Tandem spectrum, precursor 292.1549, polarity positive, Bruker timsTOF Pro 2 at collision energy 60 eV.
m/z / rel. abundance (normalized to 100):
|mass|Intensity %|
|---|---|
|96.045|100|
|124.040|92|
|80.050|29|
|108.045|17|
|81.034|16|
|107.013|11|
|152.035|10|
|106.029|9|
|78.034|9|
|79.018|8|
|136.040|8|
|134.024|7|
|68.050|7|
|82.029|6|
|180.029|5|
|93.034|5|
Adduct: [M+H]+
Neutral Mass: 291.1471
Precursor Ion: C16H22NO4+
Fragments: 124.040 C6H6NO2+, 108.045 C6H6NO+, 96.045 C5H6NO+, 81.034 C5H5O+, 80.050 C5H6N+
Formula: C16H21NO4
Rdbe: 7
Groups: carboxylic acid, amide, benzene ring
Smiles: CC(C)Oc1ccc(C(=O)O)cc1NC(=O)C(C)C1CC1
Name: 3-(2-cyclopropylpropanamido)-4-(propan-2-yloxy)benzoic acid
